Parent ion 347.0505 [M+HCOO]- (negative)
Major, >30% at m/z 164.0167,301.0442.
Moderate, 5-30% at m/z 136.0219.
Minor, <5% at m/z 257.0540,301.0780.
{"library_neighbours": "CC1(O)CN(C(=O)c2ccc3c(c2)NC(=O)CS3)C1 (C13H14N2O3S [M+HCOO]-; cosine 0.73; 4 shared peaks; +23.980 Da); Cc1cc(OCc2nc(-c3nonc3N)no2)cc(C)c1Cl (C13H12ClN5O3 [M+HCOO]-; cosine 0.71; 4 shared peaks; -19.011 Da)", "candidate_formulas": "C15H11FN2O2S (-0.8 ppm), C13H13F2O4P (+1.1 ppm), C12H15ClF4S (+1.3 ppm), C10H12ClFN6S (+2.1 ppm), C11H14ClF3O4 (-3.2 ppm); 34 CHNOPSFCl formulas within 5 ppm", "formula": "C15H11FN2O2S", "smiles": "s1c(=O)n(CC(=O)Nc2cccc(F)c2)c2ccccc12", "instrument": "Orbitrap ID-X", "collision_energy": "20% (normalized)"}
